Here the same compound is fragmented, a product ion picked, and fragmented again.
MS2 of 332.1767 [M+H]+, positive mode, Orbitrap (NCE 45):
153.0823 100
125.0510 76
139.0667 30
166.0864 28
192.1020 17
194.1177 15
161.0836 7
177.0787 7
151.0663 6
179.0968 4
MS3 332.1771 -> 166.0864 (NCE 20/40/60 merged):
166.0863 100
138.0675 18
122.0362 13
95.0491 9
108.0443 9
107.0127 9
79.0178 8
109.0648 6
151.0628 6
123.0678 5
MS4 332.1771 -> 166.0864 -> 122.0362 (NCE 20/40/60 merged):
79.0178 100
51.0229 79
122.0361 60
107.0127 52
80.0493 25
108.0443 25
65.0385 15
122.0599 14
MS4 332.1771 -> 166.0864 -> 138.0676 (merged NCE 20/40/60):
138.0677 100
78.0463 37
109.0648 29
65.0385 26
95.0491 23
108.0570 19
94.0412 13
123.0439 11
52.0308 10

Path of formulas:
C18H23FN3O2+ -(C9H11FN2)-> C9H12NO2+ -(C2H6N)-> C7H6O2+
C18H23FN3O2+ -(C9H11FN2)-> C9H12NO2+ -(CH2N)-> C8H10O2+
{"formula": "C18H22FN3O2", "smiles": "COc1cc(OC)cc(N2CCCN(c3cccc(F)n3)CC2)c1"}
